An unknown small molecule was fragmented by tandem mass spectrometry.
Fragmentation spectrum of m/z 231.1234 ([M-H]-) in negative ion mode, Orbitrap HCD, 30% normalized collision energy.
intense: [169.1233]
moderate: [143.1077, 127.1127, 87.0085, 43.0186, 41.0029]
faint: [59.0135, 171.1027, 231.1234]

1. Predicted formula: C11H20O5
2. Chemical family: Medium-chain hydroxy acids and derivatives
3. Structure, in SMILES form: CCCCCCC(C(=O)O)C(O)CC(=O)O
